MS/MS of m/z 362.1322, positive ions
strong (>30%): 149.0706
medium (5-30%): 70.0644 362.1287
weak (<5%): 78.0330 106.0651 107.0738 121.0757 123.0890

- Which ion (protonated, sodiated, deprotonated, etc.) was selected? [M+H]+
- Which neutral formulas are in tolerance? C15H18F3N3O4 (0.0 ppm), C9H19F3N7O3P (+2.8 ppm), C18H17F2N3O3 (+3.1 ppm), C10H22ClF2N7OS (-3.8 ppm), C12H26Cl2FN5S (-5.8 ppm); 88 CHNOPSFCl formulas within 10 ppm
- Write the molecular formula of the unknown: C18H17F2N3O3
- Deduce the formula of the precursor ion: C18H18F2N3O3+
- What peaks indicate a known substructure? 70.0644 = pyrrolinium (proline/pyrrolidine immonium)
- Annotation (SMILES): Cc1cnccc1CNC(=O)N1CC2Oc3c(F)ccc(F)c3OC2C1
- Instrument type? Bruker timsTOF Pro 2
- CE: 40 eV
- CCS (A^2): 174.2
